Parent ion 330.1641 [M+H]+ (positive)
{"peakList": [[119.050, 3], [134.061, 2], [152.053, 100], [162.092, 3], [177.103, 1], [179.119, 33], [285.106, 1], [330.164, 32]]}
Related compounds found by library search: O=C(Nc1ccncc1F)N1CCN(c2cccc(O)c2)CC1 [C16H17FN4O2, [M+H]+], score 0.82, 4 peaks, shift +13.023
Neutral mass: 329.1562
What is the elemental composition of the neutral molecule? C18H23N3OS
Can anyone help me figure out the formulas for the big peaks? 179.119 C10H15N2O+, 152.053 C8H10NS+, 119.050 C8H7O+
Does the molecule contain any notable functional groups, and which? amide, tertiary amine, benzene ring, thiazole
Any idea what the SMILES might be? CC(NC(=O)c1cccc(CN(C)C)c1)c1csc(C2CC2)n1
What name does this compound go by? N-[1-(2-cyclopropyl-1,3-thiazol-4-yl)ethyl]-3-[(dimethylamino)methyl]benzamide
Which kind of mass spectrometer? Bruker timsTOF Pro 2
Collision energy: 20 eV
CCS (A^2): 184.9
